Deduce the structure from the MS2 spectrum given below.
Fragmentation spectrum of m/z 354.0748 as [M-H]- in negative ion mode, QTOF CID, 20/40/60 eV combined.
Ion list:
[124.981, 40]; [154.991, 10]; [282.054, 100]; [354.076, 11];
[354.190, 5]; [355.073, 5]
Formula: C16H18ClNO6
Groups: carboxylic acid, amide, benzene ring, aryl chloride
Smiles: O=C(O)CCN(C(=O)c1cc(Cl)c2c(c1)OCO2)C1CCOCC1
